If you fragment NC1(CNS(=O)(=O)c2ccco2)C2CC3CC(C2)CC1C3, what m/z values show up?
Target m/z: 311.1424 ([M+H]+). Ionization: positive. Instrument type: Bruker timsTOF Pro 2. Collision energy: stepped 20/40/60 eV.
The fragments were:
Intense, over 30%:
130.980, 230.155, 294.117
Moderate, 5 to 30%:
91.055, 160.007, 162.128, 163.136, 311.143
Ion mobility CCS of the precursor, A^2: 170.9
